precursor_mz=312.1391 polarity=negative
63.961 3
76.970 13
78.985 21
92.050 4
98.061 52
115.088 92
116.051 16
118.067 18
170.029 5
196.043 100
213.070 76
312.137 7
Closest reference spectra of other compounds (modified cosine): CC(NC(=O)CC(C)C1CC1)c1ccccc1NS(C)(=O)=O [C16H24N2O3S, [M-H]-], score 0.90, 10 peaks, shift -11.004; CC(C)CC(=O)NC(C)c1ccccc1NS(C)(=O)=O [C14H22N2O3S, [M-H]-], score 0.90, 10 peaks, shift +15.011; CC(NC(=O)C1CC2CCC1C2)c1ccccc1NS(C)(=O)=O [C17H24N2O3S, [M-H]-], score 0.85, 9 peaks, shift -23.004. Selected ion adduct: [M-H]-. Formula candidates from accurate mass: C14H20F5NO (-0.4 ppm), C14H23N3O3S (+1.2 ppm), C14H21ClFN5 (-1.8 ppm), C14H20FN3O4 (+8.3 ppm); 34 CHNOPSFCl formulas within 10 ppm. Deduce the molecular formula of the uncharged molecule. C14H23N3O3S. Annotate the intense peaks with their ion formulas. 213.070 C9H13N2O2S-; 196.043 C9H10NO2S-; 118.067 C8H8N-; 116.051 C8H6N-; 115.088 C5H11N2O-; 98.061 C5H8NO-; 78.985 CH3O2S-; 76.970 CHO2S-. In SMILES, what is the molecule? CC(N)CCC(=O)NC(C)c1ccccc1NS(C)(=O)=O. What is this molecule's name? 4-amino-N-[1-(2-methanesulfonamidophenyl)ethyl]pentanamide. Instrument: Bruker timsTOF Pro 2. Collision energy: 40 eV. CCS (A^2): 171.8.
